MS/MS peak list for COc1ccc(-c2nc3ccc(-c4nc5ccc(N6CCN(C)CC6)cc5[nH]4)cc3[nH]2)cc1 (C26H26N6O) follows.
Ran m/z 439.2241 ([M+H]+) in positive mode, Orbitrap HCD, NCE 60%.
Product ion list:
m/z (Th) | 58.065 | 70.065 | 72.080 | 337.133 | 339.148 | 354.136 | 367.144 | 368.151 | 382.167 | 396.207 | 424.202 | 439.225
RA | 28 | 28 | 22 | 24 | 48 | 34 | 31 | 30 | 39 | 100 | 64 | 58
annotation | C3H8N+ | C4H8N+ | C4H10N+ | - | - | C21H16N5O+ | C22H17N5O+ | C22H18N5O+ | C23H20N5O+ | - | C25H24N6O+ | C26H27N6O+
